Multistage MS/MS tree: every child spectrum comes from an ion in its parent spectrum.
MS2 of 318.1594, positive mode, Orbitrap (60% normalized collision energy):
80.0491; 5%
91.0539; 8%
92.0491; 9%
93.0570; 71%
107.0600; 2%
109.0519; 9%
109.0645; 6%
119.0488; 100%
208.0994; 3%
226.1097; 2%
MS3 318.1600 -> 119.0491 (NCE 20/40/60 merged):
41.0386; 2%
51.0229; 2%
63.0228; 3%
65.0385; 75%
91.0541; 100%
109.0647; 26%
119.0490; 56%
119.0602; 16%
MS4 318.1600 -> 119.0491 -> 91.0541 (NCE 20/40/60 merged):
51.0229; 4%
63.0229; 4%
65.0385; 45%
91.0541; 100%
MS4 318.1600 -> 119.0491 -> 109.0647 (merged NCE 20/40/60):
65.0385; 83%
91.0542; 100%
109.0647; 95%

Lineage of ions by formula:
C20H20N3O+ -(C12H13N3)-> C8H7O+ -(CO)-> C7H7+
- What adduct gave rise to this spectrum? [M+H]+
- Molecular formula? C20H19N3O
- Library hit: 3-Methyl-N-(4-((pyridin-3-ylmethyl)amino)phenyl)benzamide
- Assigned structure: Cc1cccc(C(=O)Nc2ccc(NCc3cccnc3)cc2)c1
